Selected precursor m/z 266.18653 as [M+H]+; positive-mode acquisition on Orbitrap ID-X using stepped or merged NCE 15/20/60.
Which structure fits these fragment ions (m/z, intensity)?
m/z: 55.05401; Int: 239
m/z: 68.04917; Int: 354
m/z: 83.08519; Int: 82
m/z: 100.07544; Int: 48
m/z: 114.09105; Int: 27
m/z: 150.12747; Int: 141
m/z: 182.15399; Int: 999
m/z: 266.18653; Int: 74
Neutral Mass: 265.1790
Precursor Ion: C14H24N3O2+
Fragments: 182.15399 C11H20NO+, 150.12747 C10H16N+, 83.08519 C6H11+, 68.04917 C4H6N+, 55.05401 C4H7+
Formula: C14H23N3O2
Rdbe: 5
Groups: methoxy; tertiary amine; pyrrolidine
Smiles: o1c(C)nnc1C1CC(OC)CN1CC1CCCC1
